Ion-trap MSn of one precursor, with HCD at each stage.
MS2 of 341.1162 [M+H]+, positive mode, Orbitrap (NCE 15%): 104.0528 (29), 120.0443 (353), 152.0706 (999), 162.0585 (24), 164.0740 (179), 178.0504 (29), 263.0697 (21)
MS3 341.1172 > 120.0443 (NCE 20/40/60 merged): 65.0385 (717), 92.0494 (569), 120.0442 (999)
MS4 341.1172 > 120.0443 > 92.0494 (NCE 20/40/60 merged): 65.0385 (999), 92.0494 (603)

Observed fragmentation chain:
C15H21N2O5S+ -(C8H15NO4S)-> C7H6NO+ -(CO)-> C6H6N+
Formula	C15H20N2O5S
Class	Carboxylic acids and derivatives / Amino acids, peptides, and analogues
Smiles	COC(=O)c1ccccc1NC(=O)NC(CCSC)C(=O)OC
